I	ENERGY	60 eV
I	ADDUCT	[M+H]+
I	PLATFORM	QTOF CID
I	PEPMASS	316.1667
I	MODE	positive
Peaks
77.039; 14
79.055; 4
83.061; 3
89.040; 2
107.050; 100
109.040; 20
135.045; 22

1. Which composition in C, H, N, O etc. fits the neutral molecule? C17H21N3O3
2. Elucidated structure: Cc1nn(C(C)(C)C)cc1C(=O)NCc1ccc(C(=O)O)cc1
3. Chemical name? 4-{[(1-tert-butyl-3-methyl-1H-pyrazol-4-yl)formamido]methyl}benzoic acid
